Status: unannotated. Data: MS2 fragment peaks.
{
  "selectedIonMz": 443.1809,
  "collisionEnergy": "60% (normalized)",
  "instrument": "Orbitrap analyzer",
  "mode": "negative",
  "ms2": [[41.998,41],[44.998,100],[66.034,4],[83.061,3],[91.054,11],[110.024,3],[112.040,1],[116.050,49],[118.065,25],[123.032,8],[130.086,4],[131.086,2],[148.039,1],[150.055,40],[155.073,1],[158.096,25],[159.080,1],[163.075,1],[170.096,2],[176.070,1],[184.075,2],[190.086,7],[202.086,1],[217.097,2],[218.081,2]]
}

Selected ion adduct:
[M+HCOO]-
Computed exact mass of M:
398.1842
Precursor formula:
C23H27N2O7-
Main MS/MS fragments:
158.096 C11H12N-, 150.055 C8H8NO2-, 116.050 C8H6N-, 44.998 CHO2-, 41.998 CNO-
Formula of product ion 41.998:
CNO-
What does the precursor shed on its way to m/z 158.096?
C12H15NO7
Fingerprint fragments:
41.998 = cyanate
Which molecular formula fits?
C22H26N2O5
Total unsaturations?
11
Groups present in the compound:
ester, amide, methoxy, benzene ring
What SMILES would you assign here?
COC(=O)C(Cc1ccccc1)NC(=O)CCCNC(=O)c1cccc(OC)c1
